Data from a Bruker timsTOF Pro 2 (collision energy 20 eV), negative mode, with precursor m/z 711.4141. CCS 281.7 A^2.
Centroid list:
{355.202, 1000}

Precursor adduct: [2M-H]-. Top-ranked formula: C21H28N2O3. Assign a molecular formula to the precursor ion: C42H55N4O6-.
